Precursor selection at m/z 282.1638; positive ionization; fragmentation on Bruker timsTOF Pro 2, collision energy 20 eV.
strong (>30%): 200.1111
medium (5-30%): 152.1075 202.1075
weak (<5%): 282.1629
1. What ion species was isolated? [M+H]+
2. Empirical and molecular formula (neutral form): C14H23N3OS
3. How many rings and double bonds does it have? 5
4. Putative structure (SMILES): CSCCC(=O)N1CCCCC1Cn1cc(C)cn1
